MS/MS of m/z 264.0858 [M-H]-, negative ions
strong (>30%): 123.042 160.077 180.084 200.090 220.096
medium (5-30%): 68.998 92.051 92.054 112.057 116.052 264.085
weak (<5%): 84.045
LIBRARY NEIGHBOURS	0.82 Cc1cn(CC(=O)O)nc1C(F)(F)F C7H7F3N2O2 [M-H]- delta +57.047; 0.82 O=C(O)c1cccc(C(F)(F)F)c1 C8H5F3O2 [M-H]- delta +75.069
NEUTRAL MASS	265.0926
FORMULA	C11H14F3NO3
FRAGMENTS	220.096 C10H13F3NO-; 200.090 C10H12F2NO-; 160.077 C10H10NO-
RDBE	4
SMILES	C(=O)(N1CCCC(C(F)(F)F)C1)C1(C(=O)O)CC1
INSTRUMENT	Bruker timsTOF Pro 2
COLLISION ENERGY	stepped 20/40/60 eV
CCS	153.8
